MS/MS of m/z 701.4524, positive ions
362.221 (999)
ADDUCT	[2M+Na]+
NEUTRAL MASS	339.2311
FORMULA	C21H29N3O
FRAGMENTS	362.221 C21H29N3NaO+
INSTRUMENT	Bruker timsTOF Pro 2
COLLISION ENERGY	60 eV
CCS	265.6
